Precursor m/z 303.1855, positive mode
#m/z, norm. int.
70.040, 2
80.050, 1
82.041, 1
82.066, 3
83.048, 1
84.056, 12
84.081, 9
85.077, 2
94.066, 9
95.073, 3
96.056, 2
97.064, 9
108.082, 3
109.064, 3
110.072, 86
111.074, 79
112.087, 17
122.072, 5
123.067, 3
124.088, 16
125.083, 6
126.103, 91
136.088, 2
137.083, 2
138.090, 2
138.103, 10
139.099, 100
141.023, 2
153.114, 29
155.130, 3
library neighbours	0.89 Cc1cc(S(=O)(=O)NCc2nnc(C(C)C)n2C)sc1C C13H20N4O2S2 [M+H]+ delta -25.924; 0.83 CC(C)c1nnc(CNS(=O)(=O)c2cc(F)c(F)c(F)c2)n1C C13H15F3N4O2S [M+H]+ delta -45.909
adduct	[M+H]+
neutral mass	302.1776
formula	C13H26N4O2S
precursor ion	C13H27N4O2S+
fragments	153.114 C7H13N4+, 139.099 C6H11N4+, 126.103 C6H12N3+, 112.087 C5H10N3+, 110.072 C5H8N3+
smiles	CC(C)c1nnc(CNS(=O)(=O)CCC(C)(C)C)n1C
instrument	Bruker timsTOF Pro 2
collision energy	60 eV
ccs	178.8
